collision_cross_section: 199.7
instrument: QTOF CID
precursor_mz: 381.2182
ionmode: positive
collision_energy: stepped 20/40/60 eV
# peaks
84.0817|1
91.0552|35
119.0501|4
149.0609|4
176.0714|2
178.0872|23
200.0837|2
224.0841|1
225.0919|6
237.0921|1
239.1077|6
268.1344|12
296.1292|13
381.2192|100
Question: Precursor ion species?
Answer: [M+H]+
Question: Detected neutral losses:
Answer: C5H11N (piperidine) to 296.1292
Question: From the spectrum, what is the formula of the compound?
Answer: C23H28N2O3
Question: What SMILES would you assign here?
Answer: CN(Cc1ccc2c(c1)OCCO2)C(=O)c1ccc(CN2CCCCC2)cc1
